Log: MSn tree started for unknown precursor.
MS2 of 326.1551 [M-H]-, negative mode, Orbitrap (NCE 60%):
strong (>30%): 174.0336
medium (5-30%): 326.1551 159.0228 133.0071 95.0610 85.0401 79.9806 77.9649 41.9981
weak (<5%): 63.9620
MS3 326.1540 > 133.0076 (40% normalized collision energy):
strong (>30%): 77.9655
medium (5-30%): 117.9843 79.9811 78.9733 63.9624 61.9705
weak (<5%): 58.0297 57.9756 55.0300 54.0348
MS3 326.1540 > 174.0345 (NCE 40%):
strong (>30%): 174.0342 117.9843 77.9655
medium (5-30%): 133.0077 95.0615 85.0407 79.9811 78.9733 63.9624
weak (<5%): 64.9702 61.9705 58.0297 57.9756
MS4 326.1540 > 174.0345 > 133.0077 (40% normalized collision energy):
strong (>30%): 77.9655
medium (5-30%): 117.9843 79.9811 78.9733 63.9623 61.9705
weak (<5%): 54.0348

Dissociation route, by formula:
C15H24N3O3S- -(C10H16O)-> C5H8N3O2S- -(C2H3N)-> C3H5N2O2S-
MolecularFormula: C15H25N3O3S
Best-matching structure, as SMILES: Cc1nn(C)cc1S(=O)(=O)NC(=O)CC1CCC(C)(C)CC1
